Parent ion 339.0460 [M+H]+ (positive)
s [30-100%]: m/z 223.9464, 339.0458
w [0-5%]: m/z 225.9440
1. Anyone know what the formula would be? C13H15BrN4O2
2. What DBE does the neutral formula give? 8
3. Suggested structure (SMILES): CCOC1CCN(C(=O)c2cnn3cc(Br)cnc23)C1
4. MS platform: Bruker timsTOF Pro 2
5. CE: 20 eV
6. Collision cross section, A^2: 166.4
